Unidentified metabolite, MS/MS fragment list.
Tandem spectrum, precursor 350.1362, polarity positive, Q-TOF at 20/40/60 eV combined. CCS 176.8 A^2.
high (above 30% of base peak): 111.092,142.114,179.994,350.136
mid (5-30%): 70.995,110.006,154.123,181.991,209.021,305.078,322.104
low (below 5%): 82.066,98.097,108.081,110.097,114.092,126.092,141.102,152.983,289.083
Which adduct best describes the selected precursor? [M+H]+. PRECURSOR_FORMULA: C17H24N3OS2+. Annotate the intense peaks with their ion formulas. 209.021 C9H9N2S2+; 179.994 C8H6NS2+; 154.123 C9H16NO+; 111.092 C6H11N2+; 110.006 C5H4NS+. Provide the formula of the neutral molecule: C17H23N3OS2. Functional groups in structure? alcohol, tertiary amine, piperidine, pyrrolidine, thiophene, thiazole. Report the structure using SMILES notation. OCCN1CCCC2C1CCN2Cc1csc(-c2cccs2)n1.
